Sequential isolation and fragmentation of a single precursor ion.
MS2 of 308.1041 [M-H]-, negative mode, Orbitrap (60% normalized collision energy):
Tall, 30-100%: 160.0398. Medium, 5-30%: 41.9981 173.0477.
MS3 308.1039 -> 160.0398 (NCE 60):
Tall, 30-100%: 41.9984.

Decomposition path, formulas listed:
C17H14N3O3- -(C8H8N2O)-> C9H6NO2-
Provide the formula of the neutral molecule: C17H15N3O3. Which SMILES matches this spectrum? Cc1ccc2c(c1)C(=O)N(C(C)C(=O)Nc1cccnc1)C2=O. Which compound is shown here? 2-(5-methyl-1,3-dioxo-2,3-dihydro-1H-isoindol-2-yl)-N-(pyridin-3-yl)propanamide.
